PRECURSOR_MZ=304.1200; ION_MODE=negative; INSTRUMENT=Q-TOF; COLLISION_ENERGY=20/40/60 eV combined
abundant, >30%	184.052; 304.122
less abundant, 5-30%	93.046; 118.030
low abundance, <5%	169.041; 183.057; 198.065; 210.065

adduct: [M-H]-
formula: C17H15N5O
fragments: 184.052 C10H6N3O-, 93.046 C5H5N2-
smiles: c1ccc(NCCNc2ncnc3c2oc2ccccc23)nc1
